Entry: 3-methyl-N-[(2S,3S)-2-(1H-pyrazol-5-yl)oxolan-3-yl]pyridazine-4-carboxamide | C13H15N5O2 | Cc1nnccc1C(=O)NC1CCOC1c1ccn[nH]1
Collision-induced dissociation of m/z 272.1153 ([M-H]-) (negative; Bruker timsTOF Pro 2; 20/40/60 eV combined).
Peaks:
93.0450 -- 292 "C5H5N2-"
135.0557 -- 20 "C7H7N2O-"
136.0515 -- 45 "C6H6N3O-"
148.0515 -- 111 "C7H6N3O-"
160.0517 -- 124 "C8H6N3O-"
161.0593 -- 22
178.0617 -- 156 "C8H8N3O2-"
196.0883 -- 24
201.0782 -- 90
215.0937 -- 31 "C11H11N4O-"
224.0931 -- 148 "C12H10N5-"
242.1044 -- 999 "C12H12N5O-"
254.1036 -- 46 "C13H12N5O-"
272.1149 -- 993 "C13H14N5O2-"
